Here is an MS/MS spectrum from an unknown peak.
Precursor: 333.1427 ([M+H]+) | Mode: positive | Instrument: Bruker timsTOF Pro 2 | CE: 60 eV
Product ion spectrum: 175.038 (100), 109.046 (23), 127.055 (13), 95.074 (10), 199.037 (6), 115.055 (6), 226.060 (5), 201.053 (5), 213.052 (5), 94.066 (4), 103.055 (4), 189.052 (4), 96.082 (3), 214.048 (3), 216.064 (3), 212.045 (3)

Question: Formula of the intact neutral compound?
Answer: C15H19F3N2O3
Question: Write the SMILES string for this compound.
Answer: NC(=O)CN1CCC(O)(Cc2ccc(OC(F)(F)F)cc2)CC1
